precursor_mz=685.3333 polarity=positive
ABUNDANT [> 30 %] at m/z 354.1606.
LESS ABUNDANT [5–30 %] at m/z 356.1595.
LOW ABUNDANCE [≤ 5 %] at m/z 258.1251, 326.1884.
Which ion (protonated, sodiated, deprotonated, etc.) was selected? [2M+Na]+. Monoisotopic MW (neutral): 331.1718. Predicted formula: C18H25N3OS. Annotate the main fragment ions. 354.1606 C18H25N3NaOS+. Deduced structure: c1(C)c(C)c(C)nc(SC(C)C(=O)N2CCCCCC2)c1C#N. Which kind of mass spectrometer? Bruker timsTOF Pro 2. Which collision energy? 20/40/60 eV combined. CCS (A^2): 259.7.
